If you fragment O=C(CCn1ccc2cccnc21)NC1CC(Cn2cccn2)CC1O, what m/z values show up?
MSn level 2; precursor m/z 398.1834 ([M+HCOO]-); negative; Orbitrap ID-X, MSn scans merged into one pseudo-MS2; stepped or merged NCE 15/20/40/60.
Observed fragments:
mz	rel. int.
44.9978	33
67.0301	26
70.0298	9
117.0458	100
166.0874	3
216.1142	4
232.1092	7
234.1246	37
352.1773	49
